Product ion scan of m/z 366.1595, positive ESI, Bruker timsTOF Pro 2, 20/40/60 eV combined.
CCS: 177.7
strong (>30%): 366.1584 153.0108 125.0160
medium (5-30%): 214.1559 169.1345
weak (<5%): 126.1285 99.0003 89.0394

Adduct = [M+H]+
Formula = C18H24ClN3O3
Smiles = O=C(NCCCC1CCNCC1)C(=O)NC1COc2ccc(Cl)cc21
